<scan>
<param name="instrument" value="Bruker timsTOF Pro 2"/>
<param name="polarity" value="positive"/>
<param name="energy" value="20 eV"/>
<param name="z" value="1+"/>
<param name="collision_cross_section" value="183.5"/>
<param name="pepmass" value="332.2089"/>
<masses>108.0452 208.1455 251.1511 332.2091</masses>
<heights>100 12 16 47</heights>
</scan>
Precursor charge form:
[M+H]+
Precursor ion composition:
C17H26N5O2+
Top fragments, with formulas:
251.1511 C12H19N4O2+; 208.1455 C11H18N3O+; 108.0452 C6H6NO+
Determine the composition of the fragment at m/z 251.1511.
C12H19N4O2+
Give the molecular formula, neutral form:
C17H25N5O2
Structure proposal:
Cn1ccc(C(=O)NC2CCCCC2Cc2nn(C)c(=O)n2C)c1
